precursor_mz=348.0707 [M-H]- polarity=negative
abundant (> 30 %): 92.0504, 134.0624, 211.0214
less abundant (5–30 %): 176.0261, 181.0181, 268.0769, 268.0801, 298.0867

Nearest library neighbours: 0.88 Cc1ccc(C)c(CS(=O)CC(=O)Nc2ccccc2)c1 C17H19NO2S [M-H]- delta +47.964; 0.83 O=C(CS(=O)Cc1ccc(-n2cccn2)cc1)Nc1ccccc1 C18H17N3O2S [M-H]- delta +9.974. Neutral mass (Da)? 349.0784. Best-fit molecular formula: C17H16FNO4S. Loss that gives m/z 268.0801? CHFO3. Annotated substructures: amide; benzene ring; aryl fluoride. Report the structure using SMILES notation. C(=O)(CS(=O)Cc1cc(F)cc2c1OCOC2)Nc1ccccc1. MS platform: Bruker timsTOF Pro 2. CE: stepped 20/40/60 eV. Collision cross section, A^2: 181.2.
